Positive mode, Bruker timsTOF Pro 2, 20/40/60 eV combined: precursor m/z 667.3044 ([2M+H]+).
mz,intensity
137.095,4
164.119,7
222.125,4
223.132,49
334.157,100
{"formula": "C17H20FN3O3", "fragments": "164.119 C9H14N3+", "smiles": "COC(=O)C1CCc2nnc(C(C)Oc3ccccc3F)n2CC1"}
